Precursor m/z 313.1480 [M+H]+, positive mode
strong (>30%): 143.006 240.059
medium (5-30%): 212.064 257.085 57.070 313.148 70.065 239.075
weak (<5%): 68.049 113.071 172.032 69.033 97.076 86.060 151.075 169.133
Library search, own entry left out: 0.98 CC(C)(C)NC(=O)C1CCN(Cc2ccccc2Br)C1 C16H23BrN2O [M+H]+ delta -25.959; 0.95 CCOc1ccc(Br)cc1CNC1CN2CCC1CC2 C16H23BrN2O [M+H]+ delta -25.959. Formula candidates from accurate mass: C16H22ClFN2O (+0.8 ppm), C18H26Cl2 (-1.4 ppm), C12H23F2N2O3P (-2.3 ppm), C14H18F2N4O2 (+3.0 ppm); 16 CHNOPSFCl formulas within 5 ppm. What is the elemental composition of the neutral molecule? C16H22ClFN2O. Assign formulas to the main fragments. 257.085 C12H15ClFN2O+; 240.059 C12H12ClFNO+; 212.064 C11H12ClFN+; 143.006 C7H5ClF+; 57.070 C4H9+. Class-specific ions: 70.065 = pyrrolinium (proline/pyrrolidine immonium); 57.070 = butyl cation. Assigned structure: CC(C)(C)NC(=O)C1CCN(Cc2c(F)cccc2Cl)C1. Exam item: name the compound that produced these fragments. N-tert-butyl-1-[(2-chloro-6-fluorophenyl)methyl]pyrrolidine-3-carboxamide. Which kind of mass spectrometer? Orbitrap ID-X. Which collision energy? NCE 45.
